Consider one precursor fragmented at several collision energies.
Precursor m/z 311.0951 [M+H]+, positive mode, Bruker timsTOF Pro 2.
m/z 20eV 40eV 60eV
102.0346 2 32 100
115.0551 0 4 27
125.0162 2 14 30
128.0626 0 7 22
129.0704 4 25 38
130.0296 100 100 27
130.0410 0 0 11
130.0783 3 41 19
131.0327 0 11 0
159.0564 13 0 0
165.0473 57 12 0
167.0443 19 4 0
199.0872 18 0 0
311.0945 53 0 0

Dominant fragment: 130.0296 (C8H4NO+) at low energy, 102.0346 (C7H4N+) at high energy.
Major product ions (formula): 199.0872 C12H11N2O+; 165.0473 C10H10Cl+; 130.0783 C10H10+; 130.0296 C8H4NO+; 129.0704 C10H9+; 128.0626 C10H8+; 125.0162 C7H6Cl+; 115.0551 C9H7+
What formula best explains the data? C18H15ClN2O
What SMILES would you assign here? N#Cc1ccc(C(=O)N2CCCC2c2ccc(Cl)cc2)cc1
